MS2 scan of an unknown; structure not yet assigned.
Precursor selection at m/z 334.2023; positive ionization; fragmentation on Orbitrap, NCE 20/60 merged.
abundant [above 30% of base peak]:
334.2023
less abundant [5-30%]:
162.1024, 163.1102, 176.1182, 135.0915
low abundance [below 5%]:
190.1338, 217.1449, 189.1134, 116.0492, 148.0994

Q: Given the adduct [M+H]+, what is the neutral mass? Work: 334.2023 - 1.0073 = 333.1950 Da.
The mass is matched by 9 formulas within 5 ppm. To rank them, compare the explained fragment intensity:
C20H23N5 -1.0 ppm, 100%
C17H24FN5O -4.4 ppm, 100%
C12H27N7O2S +1.0 ppm, 38%
Tied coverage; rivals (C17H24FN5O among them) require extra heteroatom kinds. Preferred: C20H23N5, -1.0 ppm, RDBE 12.
Explained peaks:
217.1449 C12H17N4+, loss of C8H7N
190.1338 C11H16N3+, loss of C9H8N2
176.1182 C10H14N3+, loss of C10H10N2
163.1102 C9H13N3+, loss of C11H11N2
162.1024 C9H12N3+, loss of C11H12N2
135.0915 C8H11N2+, loss of C12H13N3
Structural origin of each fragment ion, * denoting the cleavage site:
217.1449 *N1CCN(c2nc(C)nc3c2CCC3)CC1
135.0915 *c1nc(C)nc2c1CCC2
Conclusion: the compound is Cc1nc2c(c(N3CCN(Cc4ccc(C#N)cc4)CC3)n1)CCC2, formula C20H23N5.
